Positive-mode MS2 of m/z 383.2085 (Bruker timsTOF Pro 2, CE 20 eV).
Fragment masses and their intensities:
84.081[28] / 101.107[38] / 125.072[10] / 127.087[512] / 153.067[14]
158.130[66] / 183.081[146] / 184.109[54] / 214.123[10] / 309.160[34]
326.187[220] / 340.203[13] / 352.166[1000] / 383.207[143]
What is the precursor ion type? [M+H]+. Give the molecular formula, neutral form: C21H26N4O3. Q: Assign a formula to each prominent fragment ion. 352.166 C20H22N3O3+, 326.187 C19H24N3O2+, 309.160 C19H21N2O2+, 184.109 C8H14N3O2+, 183.081 C13H11O+, 158.130 C7H16N3O+, 127.087 C6H11N2O+, 101.107 C5H13N2+. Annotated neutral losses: CH5N (methylamine) to 352.166. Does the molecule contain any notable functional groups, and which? urea, benzene ring, piperidine. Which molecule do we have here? 4-[(methylcarbamoyl)amino]-N-[(3-phenoxyphenyl)methyl]piperidine-1-carboxamide. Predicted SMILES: CNC(=O)NC1CCN(C(=O)NCc2cccc(Oc3ccccc3)c2)CC1.
